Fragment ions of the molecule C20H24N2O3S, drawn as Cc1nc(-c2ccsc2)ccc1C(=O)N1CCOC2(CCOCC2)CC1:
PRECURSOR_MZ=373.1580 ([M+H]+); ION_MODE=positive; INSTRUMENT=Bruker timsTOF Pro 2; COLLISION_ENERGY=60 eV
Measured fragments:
        MZ     Height      label
  130.0654         81     C9H8N+
  140.0501         53
  141.0572         40
  147.0269        299
  159.0143         27    C9H5NS+
  173.0299        179   C10H7NS+
  174.0377       1000   C10H8NS+
  176.0436        116
  202.0326        354  C11H8NOS+
  204.0439        113
CCS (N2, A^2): 196.0
